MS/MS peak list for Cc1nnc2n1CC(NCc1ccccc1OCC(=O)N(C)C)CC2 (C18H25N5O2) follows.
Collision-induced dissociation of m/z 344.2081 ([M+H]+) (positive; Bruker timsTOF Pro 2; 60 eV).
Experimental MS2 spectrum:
30-100% at m/z 91.0553 [C7H7+].
5-30% at m/z 121.0657 [C8H9O+], 93.0709 [C7H9+], 86.0609 [C4H8NO+].
0-5% at m/z 164.1077 [C10H14NO+], 148.0764 [C9H10NO+], 136.0882 [C7H10N3+], 77.0396 [C6H5+].
CCS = 177.8
